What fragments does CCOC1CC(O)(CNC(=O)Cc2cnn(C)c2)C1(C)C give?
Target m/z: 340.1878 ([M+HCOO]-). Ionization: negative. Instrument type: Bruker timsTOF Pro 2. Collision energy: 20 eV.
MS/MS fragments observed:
126.093 (3) [C7H12NO-] 172.134 (3) [C9H18NO2-] 178.062 (37) [C8H8N3O2-] 248.141 (78) [C13H18N3O2-] 294.182 (100) [C15H24N3O3-] 340.186 (4)
Collision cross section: 183.8
